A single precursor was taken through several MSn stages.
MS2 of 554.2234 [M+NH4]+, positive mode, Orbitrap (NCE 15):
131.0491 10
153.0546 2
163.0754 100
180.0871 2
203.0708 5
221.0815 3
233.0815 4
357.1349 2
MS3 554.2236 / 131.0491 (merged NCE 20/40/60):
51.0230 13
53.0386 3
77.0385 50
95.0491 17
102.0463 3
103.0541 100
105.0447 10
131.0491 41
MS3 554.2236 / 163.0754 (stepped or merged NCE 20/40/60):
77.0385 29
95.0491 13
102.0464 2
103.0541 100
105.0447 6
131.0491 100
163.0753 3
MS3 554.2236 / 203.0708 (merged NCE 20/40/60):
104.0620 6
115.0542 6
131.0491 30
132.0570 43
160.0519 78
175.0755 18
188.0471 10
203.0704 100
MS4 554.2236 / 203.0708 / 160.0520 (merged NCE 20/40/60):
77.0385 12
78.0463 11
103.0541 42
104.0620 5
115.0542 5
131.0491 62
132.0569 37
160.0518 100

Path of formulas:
C26H36NO12+, minus C17H29NO11 gives C9H7O+
C26H36NO12+, minus C16H25NO10 gives C10H11O2+
C26H36NO12+, minus C14H25NO9 gives C12H11O3+, minus C2H3O gives C10H8O2+
1. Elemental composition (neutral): C26H32O12
2. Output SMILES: COc1cc(C2OCC3C(c4ccc(OC5OC(CO)C(O)C(O)C5O)c(OC)c4)OCC23O)ccc1O
3. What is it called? 8-Hydroxypinoresinol 4'-glucoside
